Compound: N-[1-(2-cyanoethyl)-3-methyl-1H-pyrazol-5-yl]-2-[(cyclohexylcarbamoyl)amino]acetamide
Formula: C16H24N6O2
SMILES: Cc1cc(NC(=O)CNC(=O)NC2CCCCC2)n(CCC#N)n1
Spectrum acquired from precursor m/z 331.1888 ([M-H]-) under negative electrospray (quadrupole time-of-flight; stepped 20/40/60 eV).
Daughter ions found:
{96.0570, 486}
{153.0782, 999}
{181.0986, 43}
{206.1045, 137}
{278.1621, 23}
Collision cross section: 188.6
